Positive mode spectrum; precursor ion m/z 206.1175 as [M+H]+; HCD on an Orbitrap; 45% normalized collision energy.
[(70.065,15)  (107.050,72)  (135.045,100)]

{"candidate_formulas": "C12H15NO2 (-0.3 ppm), C5H15N7S (-3.6 ppm), C7H16ClN5 (+3.9 ppm)", "formula": "C12H15NO2", "precursor_ion": "C12H16NO2+", "groups": "carboxylic acid, tertiary amine, benzene ring, pyrrolidine", "smiles": "O=C(O)c1ccc(CN2CCCC2)cc1"}
